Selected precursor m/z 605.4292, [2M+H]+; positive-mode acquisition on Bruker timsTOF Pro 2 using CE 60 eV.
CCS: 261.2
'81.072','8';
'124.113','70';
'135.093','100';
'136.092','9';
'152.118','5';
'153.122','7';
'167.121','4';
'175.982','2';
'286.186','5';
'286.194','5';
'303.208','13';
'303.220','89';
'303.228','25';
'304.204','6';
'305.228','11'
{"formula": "C17H26N4O", "fragments": "303.220 C17H27N4O+; 152.118 C8H14N3+; 135.093 C8H11N2+; 124.113 C8H14N+; 81.072 C6H9+", "rdbe": "7", "smiles": "Cn1nc(CNC(=O)C23CCCCC2NCC3)cc1C1CC1"}
